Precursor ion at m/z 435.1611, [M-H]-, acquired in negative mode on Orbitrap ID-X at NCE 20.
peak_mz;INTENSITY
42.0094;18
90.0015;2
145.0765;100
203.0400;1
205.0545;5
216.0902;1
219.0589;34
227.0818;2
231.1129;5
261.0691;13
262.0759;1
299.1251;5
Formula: C22H24N6O2S
Fragments: 261.0691 C13H13N2O2S-, 219.0589 C11H11N2OS-, 145.0765 C9H9N2-
Rdbe: 14
Smiles: CCc1ccccc1-n1nnnc1SCC(=O)NCCc1c[nH]c2cc(OC)ccc12
